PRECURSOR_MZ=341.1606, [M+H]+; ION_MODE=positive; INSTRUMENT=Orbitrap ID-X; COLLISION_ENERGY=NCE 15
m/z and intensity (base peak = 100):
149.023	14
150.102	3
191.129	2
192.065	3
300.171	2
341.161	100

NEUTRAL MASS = 340.1535
FORMULA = C18H20N4O3
FRAGMENTS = 149.023 C8H5O3+
GROUPS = amide; tertiary amine; benzene ring; piperazine; pyrimidine
SMILES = Cc1cnc(CN2CCN(C(=O)c3ccc4c(c3)OCO4)CC2)nc1
